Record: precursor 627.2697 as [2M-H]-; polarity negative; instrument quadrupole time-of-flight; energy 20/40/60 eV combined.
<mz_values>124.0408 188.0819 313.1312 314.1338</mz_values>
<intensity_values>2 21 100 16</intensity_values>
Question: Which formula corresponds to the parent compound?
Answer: C16H18N4O3
Question: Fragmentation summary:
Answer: 313.1312 C16H17N4O3-, 188.0819 C10H10N3O-
Question: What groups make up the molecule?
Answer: amide; pyridine; furan; pyrazole
Question: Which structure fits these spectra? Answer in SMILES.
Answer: Cc1nc2c(c(C)c1CNC(=O)Cc1ccco1)c(=O)[nH]n2C
